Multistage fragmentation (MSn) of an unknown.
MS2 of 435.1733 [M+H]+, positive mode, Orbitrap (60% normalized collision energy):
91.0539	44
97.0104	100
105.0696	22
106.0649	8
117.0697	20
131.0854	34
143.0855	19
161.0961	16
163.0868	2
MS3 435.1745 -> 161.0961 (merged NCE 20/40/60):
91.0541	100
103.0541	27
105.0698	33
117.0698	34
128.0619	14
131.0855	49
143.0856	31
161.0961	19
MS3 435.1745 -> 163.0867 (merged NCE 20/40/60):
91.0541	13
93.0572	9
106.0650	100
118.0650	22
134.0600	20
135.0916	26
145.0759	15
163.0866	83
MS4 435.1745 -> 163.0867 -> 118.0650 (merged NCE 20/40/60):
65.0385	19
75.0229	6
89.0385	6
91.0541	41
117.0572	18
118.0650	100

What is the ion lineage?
C25H27N2O3S+ -(C14H14N2O2S)-> C11H13O+
C25H27N2O3S+ -(C16H16O2S)-> C9H11N2O+ -(CH3NO)-> C8H8N+
FORMULA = C25H26N2O3S
SMILES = O=C(Cc1ccc(NC(=O)C2(c3ccccc3)CCOCC2)cc1)NCc1cccs1
